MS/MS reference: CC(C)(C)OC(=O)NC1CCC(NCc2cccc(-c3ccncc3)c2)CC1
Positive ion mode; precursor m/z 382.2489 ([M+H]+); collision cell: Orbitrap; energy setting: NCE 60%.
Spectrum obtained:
- tall (>30%): 81.0695 [C6H9+]; 168.0805 [C12H10N+]
- medium (5-30%): 62.0233 [CH4NO2+]; 79.0538 [C6H7+]; 98.0960 [C6H12N+]; 142.0859 [C7H12NO2+]; 167.0728 [C12H9N+]; 185.1071 [C12H13N2+]
- short (<5%): 57.0696 [C4H9+]; 74.0233 [C2H4NO2+]; 141.0696 [C11H9+]; 169.0758; 170.0962 [C12H12N+]
